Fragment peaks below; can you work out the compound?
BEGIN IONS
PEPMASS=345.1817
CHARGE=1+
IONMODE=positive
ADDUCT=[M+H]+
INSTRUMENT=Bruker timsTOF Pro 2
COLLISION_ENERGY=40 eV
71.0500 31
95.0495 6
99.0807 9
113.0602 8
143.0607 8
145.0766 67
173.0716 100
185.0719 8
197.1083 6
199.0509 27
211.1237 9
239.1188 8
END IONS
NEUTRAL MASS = 344.1736
PRECURSOR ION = C19H25N2O4+
FORMULA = C19H24N2O4
RDBE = 9
SMILES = CCOC1CC(CC(=O)Nc2c(C(=O)OC)n(C)c3ccccc23)C1
NAME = methyl 3-[2-(3-ethoxycyclobutyl)acetamido]-1-methyl-1H-indole-2-carboxylate
